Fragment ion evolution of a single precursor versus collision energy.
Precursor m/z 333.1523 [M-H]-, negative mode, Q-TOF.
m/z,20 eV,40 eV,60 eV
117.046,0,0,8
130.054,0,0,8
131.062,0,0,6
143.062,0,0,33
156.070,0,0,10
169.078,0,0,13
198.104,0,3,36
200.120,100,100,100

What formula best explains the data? C17H20F2N4O
Structure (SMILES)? O=C(NC1CC(F)(F)C1)N1CCC(c2nc3ccccc3[nH]2)CC1
Name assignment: 4-(1H-1,3-benzodiazol-2-yl)-N-(3,3-difluorocyclobutyl)piperidine-1-carboxamide
